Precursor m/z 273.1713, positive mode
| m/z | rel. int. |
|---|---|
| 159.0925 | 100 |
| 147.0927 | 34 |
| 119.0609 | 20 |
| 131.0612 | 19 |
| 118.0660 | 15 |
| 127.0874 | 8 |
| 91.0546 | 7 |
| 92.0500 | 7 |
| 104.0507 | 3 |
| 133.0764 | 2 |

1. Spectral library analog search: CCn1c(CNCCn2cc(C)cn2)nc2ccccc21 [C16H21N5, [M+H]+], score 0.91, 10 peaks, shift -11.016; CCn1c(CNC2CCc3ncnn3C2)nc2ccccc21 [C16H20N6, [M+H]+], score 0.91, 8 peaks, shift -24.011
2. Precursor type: [M+H]+
3. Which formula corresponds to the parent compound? C15H20N4O
4. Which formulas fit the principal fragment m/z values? 159.0925 C10H11N2+; 147.0927 C9H11N2+; 119.0609 C7H7N2+
5. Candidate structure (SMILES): C1C(NC(C)=O)CN1Cc1nc2ccccc2n1CC
6. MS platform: Bruker timsTOF Pro 2
7. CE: 40 eV
8. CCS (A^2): 161.0
